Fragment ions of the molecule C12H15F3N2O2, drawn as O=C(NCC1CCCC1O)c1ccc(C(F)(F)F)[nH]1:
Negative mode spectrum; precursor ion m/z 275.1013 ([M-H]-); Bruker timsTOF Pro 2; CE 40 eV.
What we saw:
134.0227|100 = C5H3F3N-
275.1016|17 = C12H14F3N2O2-
177.0279|13 = C6H4F3N2O-
112.0200|12
255.0952|9 = C12H13F2N2O2-
92.0144|6 = C5H2NO-
157.0222|6 = C6H3F2N2O-
94.0103|4 = C5HFN-
